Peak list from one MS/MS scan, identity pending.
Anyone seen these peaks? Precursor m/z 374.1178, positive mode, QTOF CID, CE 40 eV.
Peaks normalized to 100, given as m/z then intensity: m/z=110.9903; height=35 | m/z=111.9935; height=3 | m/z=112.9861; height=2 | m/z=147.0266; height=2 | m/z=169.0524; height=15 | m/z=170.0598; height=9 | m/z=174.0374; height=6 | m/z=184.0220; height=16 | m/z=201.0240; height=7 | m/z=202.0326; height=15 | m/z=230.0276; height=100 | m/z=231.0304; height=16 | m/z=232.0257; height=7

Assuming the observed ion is [M+H]+, M is 374.1178 - 1.0073 = 373.1105 Da.
111 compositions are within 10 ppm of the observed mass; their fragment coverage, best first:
C18H19N3O4S +2.4 ppm, 97%
C11H25ClN5O3PS +0.3 ppm, 86%
C11H19N9O2S2 +0.6 ppm, 85%
C12H18F3N3O7 +2.2 ppm, 80%
C10H21ClFN7O3S +1.6 ppm, 77%
Highest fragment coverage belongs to C18H19N3O4S, which deviates by +2.4 ppm and has RDBE 11.
Major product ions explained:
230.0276 C12H8NO2S+, loss of C6H12N2O2
202.0326 C11H8NOS+, loss of C7H12N2O3
184.0220 C11H6NS+, loss of C7H14N2O4
174.0374 C10H8NS+, loss of C8H12N2O4
170.0598 C11H8NO+, loss of C7H12N2O3S
110.9903 C5H3OS+, loss of C13H17N3O3
Fragment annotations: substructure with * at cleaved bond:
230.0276 *C(=O)c1cccc(NC(=O)c2cccs2)c1
202.0326 *c1cccc(NC(=O)c2cccs2)c1
110.9903 *C(=O)c1cccs1
Identified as CNC(=O)C1CN(C(=O)c2cccc(NC(=O)c3cccs3)c2)CCO1 (molecular formula C18H19N3O4S).
